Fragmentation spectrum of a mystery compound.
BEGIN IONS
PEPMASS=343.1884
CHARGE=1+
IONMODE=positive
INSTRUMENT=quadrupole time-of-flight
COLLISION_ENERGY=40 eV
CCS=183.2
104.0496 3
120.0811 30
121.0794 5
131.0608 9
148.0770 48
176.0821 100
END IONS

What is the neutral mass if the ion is [M+H]+? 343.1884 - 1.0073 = 342.1811 Da.
Even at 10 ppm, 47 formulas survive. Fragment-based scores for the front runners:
C14H23FN6O3 -1.3 ppm, 100%
C17H22N6O2 +2.0 ppm, 97%
C15H27N4O3P -2.8 ppm, 100%
C12H23ClN10 +4.5 ppm, 100%
C14H26N6O2S -7.8 ppm, 100%
Product-ion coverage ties C17H22N6O2 with C12H23ClN10; formula assigned as C17H22N6O2 (+2.0 ppm, RDBE 10).
Peak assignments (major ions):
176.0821 C9H10N3O+, loss of C8H13N3O
131.0608 C8H7N2+, loss of C9H16N4O2
Annotation: C1CC(c2noc(C)n2)CN(C(=O)c2ccc(N3CCCC3)nn2)C1, C17H22N6O2
